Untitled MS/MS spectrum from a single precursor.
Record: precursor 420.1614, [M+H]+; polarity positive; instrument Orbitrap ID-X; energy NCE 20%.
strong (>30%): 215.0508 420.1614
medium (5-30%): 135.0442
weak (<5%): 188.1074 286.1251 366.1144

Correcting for [M+H]+, the parent compound comes out at 420.1614 - 1.0073 = 419.1541 Da.
71 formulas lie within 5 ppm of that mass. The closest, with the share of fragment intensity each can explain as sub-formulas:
C20H25F4NO2S -0.2 ppm, 100%
C16H25N3O10 +0.3 ppm, 100%
C19H28Cl2FN3O2 -0.3 ppm, 100%
C22H23F2NO5 -0.7 ppm, 100%
C25H22FNO4 +2.0 ppm, 100%
The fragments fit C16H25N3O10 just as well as C25H22FNO4, but the true formula is C25H22FNO4 (+2.0 ppm, RDBE 15).
Assign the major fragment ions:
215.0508 C13H8FO2+, loss of C12H15NO2
188.1074 C12H14NO+, loss of C13H9FO3
135.0442 C8H7O2+, loss of C17H16FNO2
Substructures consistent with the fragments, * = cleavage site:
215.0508 *C(=O)c1ccc(Oc2ccccc2F)cc1
135.0442 *Cc1ccc(C(=O)O)cc1
Answer: C25H22FNO4, c1ccc(F)c(Oc2ccc(C(=O)N(Cc3ccc(C(=O)O)cc3)CC3CC3)cc2)c1
